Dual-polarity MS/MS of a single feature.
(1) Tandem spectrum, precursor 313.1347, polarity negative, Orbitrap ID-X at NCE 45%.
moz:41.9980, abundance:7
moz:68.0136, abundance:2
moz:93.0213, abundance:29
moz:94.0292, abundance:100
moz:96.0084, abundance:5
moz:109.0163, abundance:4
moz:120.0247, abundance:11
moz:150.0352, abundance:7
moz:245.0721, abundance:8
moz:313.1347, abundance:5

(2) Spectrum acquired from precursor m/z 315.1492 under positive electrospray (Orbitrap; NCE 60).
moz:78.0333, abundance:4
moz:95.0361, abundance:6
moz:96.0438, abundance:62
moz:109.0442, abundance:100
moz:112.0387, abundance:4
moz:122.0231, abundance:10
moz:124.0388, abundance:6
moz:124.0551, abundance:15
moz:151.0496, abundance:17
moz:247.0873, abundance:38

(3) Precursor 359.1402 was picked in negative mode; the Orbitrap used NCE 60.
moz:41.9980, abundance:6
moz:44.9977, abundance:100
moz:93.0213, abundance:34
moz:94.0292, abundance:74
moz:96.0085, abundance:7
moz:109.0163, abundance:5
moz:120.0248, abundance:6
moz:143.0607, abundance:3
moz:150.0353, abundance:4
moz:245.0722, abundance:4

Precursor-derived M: 314.1420 from 313.1347 as [M-H]-, 314.1419 from 315.1492 as [M+H]+, 314.1420 from 359.1402 as [M+HCOO]-.
Question: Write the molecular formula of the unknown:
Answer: C18H19FN2O2
Question: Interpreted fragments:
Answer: from the [M+HCOO]- precursor, 94.0292 C5H4NO-, 93.0213 C5H3NO-, 41.9980 CNO-
Question: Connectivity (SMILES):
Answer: c1cc(F)ccc1CNC(=O)c1ccnc(OC2CCCC2)c1
